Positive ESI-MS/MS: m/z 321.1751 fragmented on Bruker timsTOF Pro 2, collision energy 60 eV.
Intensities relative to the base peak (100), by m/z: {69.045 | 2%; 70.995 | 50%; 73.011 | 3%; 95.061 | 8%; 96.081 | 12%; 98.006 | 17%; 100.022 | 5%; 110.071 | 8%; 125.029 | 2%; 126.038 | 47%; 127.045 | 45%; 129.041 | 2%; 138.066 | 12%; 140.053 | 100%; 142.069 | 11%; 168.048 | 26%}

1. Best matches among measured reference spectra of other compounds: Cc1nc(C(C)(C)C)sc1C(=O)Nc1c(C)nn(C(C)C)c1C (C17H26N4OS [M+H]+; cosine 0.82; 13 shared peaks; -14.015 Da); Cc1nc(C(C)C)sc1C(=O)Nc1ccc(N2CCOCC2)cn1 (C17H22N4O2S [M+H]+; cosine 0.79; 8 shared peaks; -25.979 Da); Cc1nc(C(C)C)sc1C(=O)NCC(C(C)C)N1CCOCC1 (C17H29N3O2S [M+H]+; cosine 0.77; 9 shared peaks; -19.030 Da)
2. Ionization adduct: [M+H]+
3. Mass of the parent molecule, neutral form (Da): 320.1671
4. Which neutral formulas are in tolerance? C16H30ClO2P (+2.0 ppm), C16H24N4OS (+2.3 ppm), C9H21FN10S (+7.1 ppm), C13H28N4OS2 (-8.2 ppm); 27 CHNOPSFCl formulas within 10 ppm
5. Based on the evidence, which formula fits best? C16H24N4OS
6. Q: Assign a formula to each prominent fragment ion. 168.048 C8H10NOS+; 142.069 C7H12NS+; 140.053 C7H10NS+; 138.066 C6H8N3O+; 127.045 C6H9NS+; 126.038 C6H8NS+; 110.071 C5H8N3+; 98.006 C4H4NS+
7. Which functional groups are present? amide, pyrazole, thiazole
8. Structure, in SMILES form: Cc1nc(C(C)C)sc1C(=O)Nc1c(C)nn(C(C)C)c1C
